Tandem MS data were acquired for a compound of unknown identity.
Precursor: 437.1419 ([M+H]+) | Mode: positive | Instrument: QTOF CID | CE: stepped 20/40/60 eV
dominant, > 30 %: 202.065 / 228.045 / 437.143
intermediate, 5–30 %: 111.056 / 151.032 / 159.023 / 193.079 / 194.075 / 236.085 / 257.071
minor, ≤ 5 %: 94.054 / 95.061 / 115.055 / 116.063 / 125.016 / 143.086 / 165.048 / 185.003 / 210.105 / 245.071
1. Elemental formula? C20H25ClN4O3S
2. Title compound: 3-(3-chlorophenyl)-N-[5-(dimethylsulfamoyl)pyridin-2-yl]-2,2-dimethylpyrrolidine-1-carboxamide
3. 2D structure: C1(C)(C)C(c2cccc(Cl)c2)CCN1C(=O)Nc1ccc(S(=O)(=O)N(C)C)cn1
